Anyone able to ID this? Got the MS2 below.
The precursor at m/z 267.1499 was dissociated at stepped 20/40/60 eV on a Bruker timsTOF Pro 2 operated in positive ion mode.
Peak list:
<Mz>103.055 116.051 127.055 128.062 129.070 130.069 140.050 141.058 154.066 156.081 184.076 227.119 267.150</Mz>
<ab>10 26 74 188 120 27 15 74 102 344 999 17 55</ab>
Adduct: [M+H]+
Formula: C17H18N2O
Smiles: C#CC(C)N(C)C(=O)c1cc(C)cc2c(C)ccnc12
